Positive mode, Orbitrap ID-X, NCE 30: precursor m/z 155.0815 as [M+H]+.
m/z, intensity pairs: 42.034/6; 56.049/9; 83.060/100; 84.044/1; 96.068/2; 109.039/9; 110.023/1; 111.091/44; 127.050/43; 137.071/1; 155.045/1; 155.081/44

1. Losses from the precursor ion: C2H4 (ethylene) to 127.050; CO2 (carbon dioxide) to 111.091
2. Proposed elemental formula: C7H10N2O2
3. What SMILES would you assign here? CCn1cc(C(=O)O)c(C)n1
